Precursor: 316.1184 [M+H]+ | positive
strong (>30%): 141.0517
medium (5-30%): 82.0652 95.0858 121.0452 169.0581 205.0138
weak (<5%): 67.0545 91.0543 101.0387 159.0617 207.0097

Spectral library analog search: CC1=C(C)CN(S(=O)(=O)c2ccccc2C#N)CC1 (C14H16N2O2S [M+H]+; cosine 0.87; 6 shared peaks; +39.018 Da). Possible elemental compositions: C8H19F2N7S2 (-0.1 ppm), C10H17N7O3S (-0.7 ppm), C15H19F2NO2S (+2.1 ppm), C10H22NO8P (+9.0 ppm); 47 CHNOPSFCl formulas within 10 ppm. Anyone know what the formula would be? C15H19F2NO2S. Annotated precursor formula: C15H20F2NO2S+. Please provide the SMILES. CC(F)(F)c1ccc(S(=O)(=O)N2CCC3CCCC32)cc1. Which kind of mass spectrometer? Bruker timsTOF Pro 2. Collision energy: 40 eV. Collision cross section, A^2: 167.4.
